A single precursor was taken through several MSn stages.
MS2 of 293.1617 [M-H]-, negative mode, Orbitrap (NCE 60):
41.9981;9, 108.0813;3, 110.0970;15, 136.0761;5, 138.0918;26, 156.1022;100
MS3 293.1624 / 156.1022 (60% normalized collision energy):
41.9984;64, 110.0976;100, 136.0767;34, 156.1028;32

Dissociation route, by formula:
C14H21N4O3-, minus C6H7N3O gives C8H14NO2-
formula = C14H22N4O3
smiles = Cc1[nH]ncc1CNC(=O)N1CCCCC1CCC(=O)O
